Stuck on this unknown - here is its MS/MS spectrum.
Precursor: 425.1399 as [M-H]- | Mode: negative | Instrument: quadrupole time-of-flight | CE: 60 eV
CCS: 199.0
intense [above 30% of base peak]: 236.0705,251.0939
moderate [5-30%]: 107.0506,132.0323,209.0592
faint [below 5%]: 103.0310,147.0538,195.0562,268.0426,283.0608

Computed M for [M-H]-: 425.1399 + 1.0073 = 426.1472
formula_candidates=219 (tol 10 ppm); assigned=C20H22N6O3S; error=-0.5 ppm; rdbe=13
Peak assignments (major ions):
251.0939 C14H11N4O-, loss of C6H10N2O2S
107.0506 C7H7O-, loss of C13H14N6O2S
Fragment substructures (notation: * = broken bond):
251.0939 *c1nnc(-c2ccncc2)n1-c1ccc(OC)cc1
107.0506 *c1ccc(OC)cc1
Confirmed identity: (2-{[4-(4-methoxyphenyl)-5-(pyridin-4-yl)-4H-1,2,4-triazol-3-yl]sulfanyl}-3-methylbutanoyl)urea, C20H22N6O3S, COc1ccc(-n2c(SC(C(=O)NC(N)=O)C(C)C)nnc2-c2ccncc2)cc1
